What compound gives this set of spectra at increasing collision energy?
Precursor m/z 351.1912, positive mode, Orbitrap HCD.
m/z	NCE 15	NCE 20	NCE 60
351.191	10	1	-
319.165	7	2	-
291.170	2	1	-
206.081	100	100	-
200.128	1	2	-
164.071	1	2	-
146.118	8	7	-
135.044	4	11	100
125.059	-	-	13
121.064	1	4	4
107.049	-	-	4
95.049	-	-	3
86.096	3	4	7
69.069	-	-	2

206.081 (C11H12NO3+) is most intense at low collision energy but is overtaken by 135.044 (C8H7O2+) at high collision energy.
- What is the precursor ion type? [M+H]+
- What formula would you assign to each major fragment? 206.081 C11H12NO3+, 135.044 C8H7O2+, 125.059 C7H9O2+
- Molecular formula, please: C18H26N2O5
- Translate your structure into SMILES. COC(=O)C(CC(C)C)NC(=O)CCNC(=O)c1cccc(OC)c1
- Name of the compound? methyl N-)(3-methoxyphenyl)carbonyl(-beta-alanylleucinate
